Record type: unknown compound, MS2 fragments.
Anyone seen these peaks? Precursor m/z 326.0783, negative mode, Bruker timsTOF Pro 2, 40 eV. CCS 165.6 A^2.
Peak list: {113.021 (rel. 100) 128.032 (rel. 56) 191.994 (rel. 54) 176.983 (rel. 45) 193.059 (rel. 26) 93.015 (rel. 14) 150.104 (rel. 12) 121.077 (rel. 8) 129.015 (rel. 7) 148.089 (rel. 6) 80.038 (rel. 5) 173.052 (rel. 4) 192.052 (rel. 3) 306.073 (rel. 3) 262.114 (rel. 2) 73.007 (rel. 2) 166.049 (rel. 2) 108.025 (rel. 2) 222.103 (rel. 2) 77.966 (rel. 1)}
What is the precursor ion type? [M-H]-. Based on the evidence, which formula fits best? C14H15F2N3O2S. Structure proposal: [nH]1ccnc1C1CCCN(S(=O)(=O)c2cc(F)cc(F)c2)C1.
